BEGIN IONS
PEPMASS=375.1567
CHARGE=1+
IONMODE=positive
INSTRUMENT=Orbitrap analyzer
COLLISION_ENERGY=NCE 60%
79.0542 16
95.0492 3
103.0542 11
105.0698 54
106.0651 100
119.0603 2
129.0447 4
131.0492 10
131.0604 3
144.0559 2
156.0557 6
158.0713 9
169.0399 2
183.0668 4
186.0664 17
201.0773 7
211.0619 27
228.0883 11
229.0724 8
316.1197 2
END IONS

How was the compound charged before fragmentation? [M+H]+
Monoisotopic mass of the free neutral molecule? 374.1491
Which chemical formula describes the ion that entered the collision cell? C20H19N6O2+
Formula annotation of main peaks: 228.0883 C11H10N5O+, 211.0619 C11H7N4O+, 183.0668 C10H7N4+, 131.0492 C9H7O+, 106.0651 C7H8N+, 105.0698 C8H9+, 103.0542 C8H7+, 79.0542 C6H7+
Note: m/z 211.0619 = C11H7N4O+
Precursor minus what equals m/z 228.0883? C9H9NO
Candidate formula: C20H18N6O2
Rings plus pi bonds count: 15
Annotated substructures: amide, aniline nitrogen, benzene ring, pyrazole, pyrimidine
Identify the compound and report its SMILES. NC(=O)CC(Nc1nc2c(cnn2-c2ccccc2)c(=O)[nH]1)c1ccccc1
